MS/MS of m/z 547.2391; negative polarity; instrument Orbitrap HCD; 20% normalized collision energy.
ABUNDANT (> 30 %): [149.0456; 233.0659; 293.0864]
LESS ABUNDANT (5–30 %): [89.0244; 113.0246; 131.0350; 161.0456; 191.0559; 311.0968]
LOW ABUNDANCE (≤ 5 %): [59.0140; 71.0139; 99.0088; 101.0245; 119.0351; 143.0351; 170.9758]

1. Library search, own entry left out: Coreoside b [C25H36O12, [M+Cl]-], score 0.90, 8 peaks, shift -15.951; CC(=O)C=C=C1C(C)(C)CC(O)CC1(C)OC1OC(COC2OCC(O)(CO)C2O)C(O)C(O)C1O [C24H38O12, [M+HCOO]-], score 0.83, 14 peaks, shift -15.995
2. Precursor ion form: [M+HCOO]-
3. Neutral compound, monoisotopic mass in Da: 502.2414
4. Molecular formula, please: C24H38O11
5. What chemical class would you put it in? Lipids and lipid-like molecules > Fatty Acyls > Fatty acyl glycosides
6. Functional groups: ketone, alcohol, glycoside
7. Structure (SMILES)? CC1=CC(=O)CC(C)(C)C1C=CC(C)OC1OC(CO)C(O)C(O)C1OC1OCC(O)(CO)C1O
8. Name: Salvionoside B
